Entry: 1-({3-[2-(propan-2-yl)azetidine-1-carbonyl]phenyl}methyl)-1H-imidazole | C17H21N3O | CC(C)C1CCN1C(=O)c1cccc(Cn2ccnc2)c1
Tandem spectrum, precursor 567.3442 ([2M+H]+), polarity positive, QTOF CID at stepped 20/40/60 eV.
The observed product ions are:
BIG PEAKS [above 30% of base peak]:
284.176
MID-SIZE PEAKS [5-30%]:
119.050	216.138
CCS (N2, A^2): 235.3
